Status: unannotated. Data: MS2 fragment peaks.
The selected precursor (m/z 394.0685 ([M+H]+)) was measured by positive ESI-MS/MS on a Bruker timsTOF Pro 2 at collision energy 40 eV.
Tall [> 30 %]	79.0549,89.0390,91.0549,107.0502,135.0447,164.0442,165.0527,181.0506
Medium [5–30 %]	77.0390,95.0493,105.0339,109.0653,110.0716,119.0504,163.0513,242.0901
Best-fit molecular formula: C14H14F3N3O5S. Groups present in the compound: carboxylic acid; methoxy; sulfonamide; benzene ring; pyrazole; trifluoromethyl. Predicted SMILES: O(C)c1ccc(CC(=O)O)cc1S(=O)(=O)Nc1cn(C)nc1C(F)(F)F. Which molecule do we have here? 2-(4-methoxy-3-{[1-methyl-3-(trifluoromethyl)-1H-pyrazol-4-yl]sulfamoyl}phenyl)acetic acid.
